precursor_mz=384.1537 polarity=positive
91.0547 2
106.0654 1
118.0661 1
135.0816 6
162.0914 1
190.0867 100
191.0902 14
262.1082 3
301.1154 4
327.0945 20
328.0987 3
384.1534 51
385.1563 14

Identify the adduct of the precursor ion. [M+Na]+. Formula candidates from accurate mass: C18H23N3O5 (+2.0 ppm), C15H27ClF3NO3 (+3.7 ppm), C10H27N5O7S (+3.8 ppm), C19H24FN3OS (+5.7 ppm); 66 CHNOPSFCl formulas within 10 ppm. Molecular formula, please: C18H23N3O5. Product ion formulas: 327.0945 C15H16N2NaO5+, 301.1154 C14H18N2NaO4+, 190.0867 C11H12NO2+, 135.0816 C9H11O+. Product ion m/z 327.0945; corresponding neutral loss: C3H7N. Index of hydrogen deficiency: 9. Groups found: ester, amide, imide, aniline nitrogen, urea, benzene ring, morpholine. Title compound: 1-[(cyclopropylcarbamoyl)amino]-1-oxopropan-2-yl 4-(morpholin-4-yl)benzoate. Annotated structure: CC(OC(=O)c1ccc(N2CCOCC2)cc1)C(=O)NC(=O)NC1CC1. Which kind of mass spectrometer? Bruker timsTOF Pro 2. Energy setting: 20/40/60 eV combined. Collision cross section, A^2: 201.4.
